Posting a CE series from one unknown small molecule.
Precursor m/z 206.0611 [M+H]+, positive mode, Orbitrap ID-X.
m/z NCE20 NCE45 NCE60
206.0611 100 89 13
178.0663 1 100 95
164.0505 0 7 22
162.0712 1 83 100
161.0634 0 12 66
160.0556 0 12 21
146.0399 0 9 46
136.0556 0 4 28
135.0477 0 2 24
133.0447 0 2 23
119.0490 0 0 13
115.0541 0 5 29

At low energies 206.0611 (C11H9FNO2+) dominates the spectrum; 162.0712 (C10H9FN+) does so at high energies.
Formula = C11H8FNO2
Name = 7-fluoro-2-methylquinoline-4-carboxylic acid
Smiles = Cc1cc(C(=O)O)c2ccc(F)cc2n1
